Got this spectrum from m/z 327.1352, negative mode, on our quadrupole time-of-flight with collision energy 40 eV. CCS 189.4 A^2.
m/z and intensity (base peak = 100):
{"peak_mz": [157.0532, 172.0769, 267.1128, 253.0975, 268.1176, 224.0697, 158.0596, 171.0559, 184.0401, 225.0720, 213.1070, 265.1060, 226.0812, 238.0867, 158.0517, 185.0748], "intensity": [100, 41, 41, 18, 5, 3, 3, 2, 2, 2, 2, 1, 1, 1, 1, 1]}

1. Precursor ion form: [M-H]-
2. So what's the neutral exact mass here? 328.1423
3. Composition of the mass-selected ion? C18H19N2O4-
4. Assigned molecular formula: C18H20N2O4
5. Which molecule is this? 1-(6-methoxy-2-methylquinoline-3-carbonyl)piperidine-4-carboxylic acid
6. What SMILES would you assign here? COc1ccc2nc(C)c(C(=O)N3CCC(C(=O)O)CC3)cc2c1
